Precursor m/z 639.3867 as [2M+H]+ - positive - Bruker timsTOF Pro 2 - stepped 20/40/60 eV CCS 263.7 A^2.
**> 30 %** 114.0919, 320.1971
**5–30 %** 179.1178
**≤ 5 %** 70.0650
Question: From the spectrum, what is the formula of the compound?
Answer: C17H25N3O3
Question: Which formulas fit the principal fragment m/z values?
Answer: 320.1971 C17H26N3O3+; 179.1178 C10H15N2O+; 114.0919 C6H12NO+
Question: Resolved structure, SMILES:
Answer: CC(C)C(=O)Nc1ccc(NC(=O)CNCC2CCCO2)cc1
Question: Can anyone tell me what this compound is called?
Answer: 2-methyl-N-[4-(2-{[(oxolan-2-yl)methyl]amino}acetamido)phenyl]propanamide
